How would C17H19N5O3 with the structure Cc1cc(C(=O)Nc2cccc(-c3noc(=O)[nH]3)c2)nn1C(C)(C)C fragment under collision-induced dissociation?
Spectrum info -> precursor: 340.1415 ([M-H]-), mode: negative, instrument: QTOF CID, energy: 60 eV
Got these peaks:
HIGH (30-100%): 132.0572 [C7H6N3-]
MID (5-30%): 81.0457 [C4H5N2-],90.0349 [C6H4N-],91.0308 [C5H3N2-],133.0414 [C7H5N2O-],157.0410,158.0359 [C8H4N3O-],176.0465 [C8H6N3O2-]
LOW (0-5%): 115.0301 [C7H3N2-],156.0570,241.0723
CCS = 192.4
